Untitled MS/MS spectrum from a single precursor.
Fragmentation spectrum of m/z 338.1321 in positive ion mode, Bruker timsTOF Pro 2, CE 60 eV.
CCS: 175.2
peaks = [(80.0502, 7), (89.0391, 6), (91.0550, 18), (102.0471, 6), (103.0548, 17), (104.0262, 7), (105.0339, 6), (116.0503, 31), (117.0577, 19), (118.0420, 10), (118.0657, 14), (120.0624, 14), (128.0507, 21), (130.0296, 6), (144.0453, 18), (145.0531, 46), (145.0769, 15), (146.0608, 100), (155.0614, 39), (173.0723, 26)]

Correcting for [M+H]+, the parent compound comes out at 338.1321 - 1.0073 = 337.1248 Da.
58 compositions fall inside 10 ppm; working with C16H17F2N3O3 (+3.0 ppm; RDBE 9).
Annotated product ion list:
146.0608 C6H9FNO2+, loss of C10H9FN2O
145.0531 C6H8FNO2+, loss of C10H10FN2O
144.0453 C6H7FNO2+, loss of C10H11FN2O
128.0507 C6H7FNO+, loss of C10H11FN2O2
116.0503 C5H7FNO+, loss of C11H11FN2O2
Final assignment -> 4-{2-[4,4-difluoro-2-(hydroxymethyl)pyrrolidin-1-yl]-2-oxoethyl}-2-methyl-1,2-dihydrophthalazin-1-one, C16H17F2N3O3, FC1(F)CC(CO)N(C(=O)Cc2nn(C)c(=O)c3ccccc23)C1
